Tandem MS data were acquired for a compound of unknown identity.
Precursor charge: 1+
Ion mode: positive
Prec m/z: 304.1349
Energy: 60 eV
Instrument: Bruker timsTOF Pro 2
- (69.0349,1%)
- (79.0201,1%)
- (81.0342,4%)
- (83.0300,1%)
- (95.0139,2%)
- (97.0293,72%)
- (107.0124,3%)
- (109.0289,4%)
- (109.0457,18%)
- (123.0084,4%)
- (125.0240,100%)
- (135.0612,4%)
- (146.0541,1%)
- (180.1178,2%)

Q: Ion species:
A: [M+H]+
Q: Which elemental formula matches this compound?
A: C17H18FNO3
Q: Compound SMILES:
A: O=C(O)c1ccoc1CN1CCC(Cc2ccc(F)cc2)C1
Q: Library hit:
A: 2-({3-[(4-fluorophenyl)methyl]pyrrolidin-1-yl}methyl)furan-3-carboxylic acid
